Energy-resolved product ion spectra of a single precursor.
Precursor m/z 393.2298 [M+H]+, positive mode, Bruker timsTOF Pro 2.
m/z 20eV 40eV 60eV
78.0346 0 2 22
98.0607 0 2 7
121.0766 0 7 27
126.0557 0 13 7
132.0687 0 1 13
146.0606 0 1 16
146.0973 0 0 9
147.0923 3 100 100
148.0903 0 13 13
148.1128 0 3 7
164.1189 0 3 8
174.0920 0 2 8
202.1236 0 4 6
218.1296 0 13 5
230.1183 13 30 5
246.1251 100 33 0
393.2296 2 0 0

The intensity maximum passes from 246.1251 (C13H16N3O2+) at low energy to 147.0923 (C9H11N2+) at high energy.
Formula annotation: C23H28N4O2. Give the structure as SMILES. Cc1ccc2c(c1)N(C(=O)CCC(=O)N1CCN(c3ccccn3)CC1)CCC2.
